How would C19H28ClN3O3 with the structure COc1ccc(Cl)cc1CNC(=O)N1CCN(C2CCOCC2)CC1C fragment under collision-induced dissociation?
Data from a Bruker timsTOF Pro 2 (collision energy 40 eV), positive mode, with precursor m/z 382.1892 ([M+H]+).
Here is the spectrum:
+++ (> 30 %): 185.165
++ (5–30 %): 101.108, 113.108
+ (≤ 5 %): 84.081, 98.084, 125.016, 155.025, 167.119
Collision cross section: 269.9
